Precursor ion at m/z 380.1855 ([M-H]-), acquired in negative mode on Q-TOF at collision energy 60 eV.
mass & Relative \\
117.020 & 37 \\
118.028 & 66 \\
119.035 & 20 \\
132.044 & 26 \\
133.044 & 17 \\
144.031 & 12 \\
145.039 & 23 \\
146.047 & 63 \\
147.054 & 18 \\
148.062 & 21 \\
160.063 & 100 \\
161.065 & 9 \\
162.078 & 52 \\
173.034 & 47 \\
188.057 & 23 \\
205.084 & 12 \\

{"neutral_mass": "381.1913", "formula": "C19H23N7O2", "precursor_ion": "C19H22N7O2-", "fragments": "162.078 C7H8N5-, 160.063 C7H6N5-, 146.047 C6H4N5-, 118.028 C7H4NO-, 117.020 C5HN4-", "smiles": "COc1ccccc1N1CCC(NC(=O)CN(C)c2ncnc3nc[nH]c23)C1"}
